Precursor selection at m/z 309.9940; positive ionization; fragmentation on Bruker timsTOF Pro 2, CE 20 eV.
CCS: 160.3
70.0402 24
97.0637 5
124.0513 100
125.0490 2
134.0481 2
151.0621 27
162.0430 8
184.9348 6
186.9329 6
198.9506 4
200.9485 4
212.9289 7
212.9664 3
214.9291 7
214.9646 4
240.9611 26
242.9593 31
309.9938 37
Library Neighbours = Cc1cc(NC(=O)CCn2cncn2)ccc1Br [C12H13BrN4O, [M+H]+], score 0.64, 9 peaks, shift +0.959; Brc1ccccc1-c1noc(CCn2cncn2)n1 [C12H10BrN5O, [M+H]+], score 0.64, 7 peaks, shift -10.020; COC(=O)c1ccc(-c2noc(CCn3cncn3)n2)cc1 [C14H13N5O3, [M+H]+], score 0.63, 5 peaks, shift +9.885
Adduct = [M+H]+
Formula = C10H8BrN5O2
Fragments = 240.9611 C8H6BrN2O2+, 212.9664 C7H6BrN2O+, 212.9289 C6H2BrN2O2+, 198.9506 C6H4BrN2O+, 184.9348 C5H2BrN2O+, 162.0430 C6H4N5O+, 70.0402 C2H4N3+
Groups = furan; aryl bromide
Smiles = Brc1ccc(-c2noc(CCn3cncn3)n2)o1
